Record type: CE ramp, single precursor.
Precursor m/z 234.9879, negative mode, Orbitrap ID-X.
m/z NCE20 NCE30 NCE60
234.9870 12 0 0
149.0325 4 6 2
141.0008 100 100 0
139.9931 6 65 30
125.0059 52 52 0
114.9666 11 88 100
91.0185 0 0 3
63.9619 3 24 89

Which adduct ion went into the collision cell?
[M-H]-
State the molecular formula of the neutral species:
C8H6F2O4S
Report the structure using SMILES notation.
O=C(O)c1ccc(S(=O)(=O)C(F)F)cc1
